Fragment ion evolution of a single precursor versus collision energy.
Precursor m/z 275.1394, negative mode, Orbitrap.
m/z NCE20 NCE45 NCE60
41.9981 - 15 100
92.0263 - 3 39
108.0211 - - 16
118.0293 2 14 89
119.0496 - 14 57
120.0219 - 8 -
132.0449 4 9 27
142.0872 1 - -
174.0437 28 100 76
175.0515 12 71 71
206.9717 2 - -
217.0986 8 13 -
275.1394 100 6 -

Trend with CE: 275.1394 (C15H19N2O3-) dominant early, 41.9981 (CNO-) dominant late.
Q: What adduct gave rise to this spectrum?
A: [M-H]-
Q: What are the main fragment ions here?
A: 217.0986 C12H13N2O2-, 175.0515 C9H7N2O2-, 174.0437 C9H6N2O2-, 132.0449 C8H6NO-, 118.0293 C7H4NO-, 41.9981 CNO-
Q: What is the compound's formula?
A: C15H20N2O3
Q: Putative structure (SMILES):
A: CC(C)(O)C(C)(C)NC(=O)Cc1noc2ccccc12
